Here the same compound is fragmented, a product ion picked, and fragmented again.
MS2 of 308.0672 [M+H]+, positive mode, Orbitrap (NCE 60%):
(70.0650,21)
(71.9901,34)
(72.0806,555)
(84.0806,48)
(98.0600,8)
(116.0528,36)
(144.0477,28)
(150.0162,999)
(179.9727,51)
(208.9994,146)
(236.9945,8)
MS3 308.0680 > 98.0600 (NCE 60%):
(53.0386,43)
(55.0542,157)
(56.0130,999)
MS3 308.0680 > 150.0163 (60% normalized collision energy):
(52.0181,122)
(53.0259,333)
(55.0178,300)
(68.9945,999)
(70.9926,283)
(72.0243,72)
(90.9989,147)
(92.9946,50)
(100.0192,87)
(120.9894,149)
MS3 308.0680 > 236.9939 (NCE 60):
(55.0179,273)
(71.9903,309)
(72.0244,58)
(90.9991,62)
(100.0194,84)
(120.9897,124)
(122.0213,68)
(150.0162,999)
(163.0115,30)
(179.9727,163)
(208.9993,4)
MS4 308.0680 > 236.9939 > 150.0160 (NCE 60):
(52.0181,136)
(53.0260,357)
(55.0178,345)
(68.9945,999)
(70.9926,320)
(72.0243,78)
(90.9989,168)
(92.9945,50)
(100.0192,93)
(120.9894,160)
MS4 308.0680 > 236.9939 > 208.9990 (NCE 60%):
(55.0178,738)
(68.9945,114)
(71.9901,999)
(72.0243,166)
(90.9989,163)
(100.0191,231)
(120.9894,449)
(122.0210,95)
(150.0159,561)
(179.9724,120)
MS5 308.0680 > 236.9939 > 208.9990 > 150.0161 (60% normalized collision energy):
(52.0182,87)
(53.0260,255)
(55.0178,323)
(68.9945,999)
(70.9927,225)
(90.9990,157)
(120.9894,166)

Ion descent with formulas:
C11H13F3N3O2S+ -(C6H5F3N2OS)-> C5H8NO+
C11H13F3N3O2S+ -(C4H9N)-> C7H4F3N2O2S+ -(CO)-> C6H4F3N2OS+ -(CHNS)-> C5H3F3NO+
formula	C11H12F3N3O2S
smiles	C1CCCN1C(=O)CSc1nc(=O)cc(C(F)(F)F)[nH]1
